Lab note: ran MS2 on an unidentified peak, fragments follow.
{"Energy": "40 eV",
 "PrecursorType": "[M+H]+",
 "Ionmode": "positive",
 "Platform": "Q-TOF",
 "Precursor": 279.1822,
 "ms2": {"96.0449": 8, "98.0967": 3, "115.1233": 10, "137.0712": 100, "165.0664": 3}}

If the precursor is [M+H]+, then M = 279.1822 - 1.0073 = 278.1749 Da.
Only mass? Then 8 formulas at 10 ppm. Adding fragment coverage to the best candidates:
C11H23FN4O3 -1.8 ppm, 10%
C14H22N4O2 +2.3 ppm, 100%
C9H23ClN8 +5.4 ppm, 93%
C14H22N4O2 explains the most fragment signal, so it is taken as the formula (+2.3 ppm, 6 rings plus double bonds).
Formulas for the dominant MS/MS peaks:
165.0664 C8H9N2O2+, loss of C6H14N2
137.0712 C7H9N2O+, loss of C7H14N2O
115.1233 C6H15N2+, loss of C8H8N2O2
96.0449 C5H6NO+, loss of C9H17N3O
The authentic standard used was 5-[2-(3,5-dimethylpiperazin-1-yl)-2-oxoethyl]-2,6-dimethyl-3,4-dihydropyrimidin-4-one, C14H22N4O2, SMILES Cc1nc(C)c(CC(=O)N2CC(C)NC(C)C2)c(=O)[nH]1.
